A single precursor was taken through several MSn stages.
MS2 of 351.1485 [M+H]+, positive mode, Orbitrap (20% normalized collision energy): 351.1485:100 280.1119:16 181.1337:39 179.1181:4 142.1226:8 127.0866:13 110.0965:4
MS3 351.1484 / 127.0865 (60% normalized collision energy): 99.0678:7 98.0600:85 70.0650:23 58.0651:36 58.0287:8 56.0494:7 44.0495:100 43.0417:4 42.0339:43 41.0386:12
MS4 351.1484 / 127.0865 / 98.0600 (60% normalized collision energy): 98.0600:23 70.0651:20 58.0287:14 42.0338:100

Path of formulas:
C16H23N4O3S+, minus C10H12N2O2S gives C6H11N2O+, minus CH3N gives C5H8NO+
Neutral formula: C16H22N4O3S. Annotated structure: CN1CCC(N2CCC(NC(=O)c3ccc(C(N)=O)s3)CC2)C1=O.
